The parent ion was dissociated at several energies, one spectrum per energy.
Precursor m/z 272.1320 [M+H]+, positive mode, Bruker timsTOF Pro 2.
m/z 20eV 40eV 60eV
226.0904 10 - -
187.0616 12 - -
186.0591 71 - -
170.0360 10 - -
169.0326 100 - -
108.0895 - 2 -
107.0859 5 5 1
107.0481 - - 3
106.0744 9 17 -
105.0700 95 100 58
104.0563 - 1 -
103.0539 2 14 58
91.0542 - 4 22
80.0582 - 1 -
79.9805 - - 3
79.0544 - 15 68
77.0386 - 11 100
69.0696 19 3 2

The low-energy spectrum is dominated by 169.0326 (C8H9O2S+), the high-energy spectrum by 77.0386 (C6H5+).
Question: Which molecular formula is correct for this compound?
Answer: C13H21NO3S
Question: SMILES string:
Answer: C(C)C(CCO)NS(=O)(=O)c1cc(C)ccc1C
